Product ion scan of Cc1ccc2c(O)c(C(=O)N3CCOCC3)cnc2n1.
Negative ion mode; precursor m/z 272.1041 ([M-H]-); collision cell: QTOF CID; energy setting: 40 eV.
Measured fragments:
         m/z         相対強度           帰属
     130.054         21.7      C8H6N2-
     157.041          5.0     C9H5N2O-
     158.048         55.3     C9H6N2O-
     159.057        100.0     C9H7N2O-
     186.043          4.0   C10H6N2O2-
     203.046         12.4
     228.078          7.3  C12H10N3O2-
     242.094          2.6  C13H12N3O2-
     246.088          2.0  C12H12N3O3-
     272.104         19.8  C14H14N3O3-
CCS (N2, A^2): 163.8
